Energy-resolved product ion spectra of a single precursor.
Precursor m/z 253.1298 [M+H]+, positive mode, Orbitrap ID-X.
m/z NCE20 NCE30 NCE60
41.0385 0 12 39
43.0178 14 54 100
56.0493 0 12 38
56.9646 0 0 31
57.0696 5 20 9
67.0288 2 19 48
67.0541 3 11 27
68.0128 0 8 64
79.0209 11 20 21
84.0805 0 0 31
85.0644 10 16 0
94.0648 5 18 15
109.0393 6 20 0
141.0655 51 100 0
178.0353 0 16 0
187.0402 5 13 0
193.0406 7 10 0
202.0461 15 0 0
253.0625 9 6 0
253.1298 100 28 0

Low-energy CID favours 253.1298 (C11H17N4O3+), whereas high-energy CID favours 43.0178 (C2H3O+).
FRAGMENTS: 85.0644 C5H9O+; 68.0128 C3H2NO+; 67.0541 C5H7+; 67.0288 C3H3N2+; 57.0696 C4H9+; 56.0493 C3H6N+; 43.0178 C2H3O+; 41.0385 C3H5+
FORMULA: C11H16N4O3
SMILES: CC1(Cn2cc(C(=O)NC3COC3)nn2)COC1
